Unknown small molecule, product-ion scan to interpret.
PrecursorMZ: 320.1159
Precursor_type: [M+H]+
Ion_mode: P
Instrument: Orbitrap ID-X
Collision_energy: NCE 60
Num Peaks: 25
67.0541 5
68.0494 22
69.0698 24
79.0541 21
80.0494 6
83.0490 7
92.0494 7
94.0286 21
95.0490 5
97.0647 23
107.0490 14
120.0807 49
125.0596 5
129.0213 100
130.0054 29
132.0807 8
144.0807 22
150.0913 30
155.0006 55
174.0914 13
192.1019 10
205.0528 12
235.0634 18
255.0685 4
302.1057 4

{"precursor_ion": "C16H19ClN3O2+", "formula": "C16H18ClN3O2", "smiles": "O=C(CC1(n2cccc2)CCOCC1)Nc1ccc(Cl)cn1"}
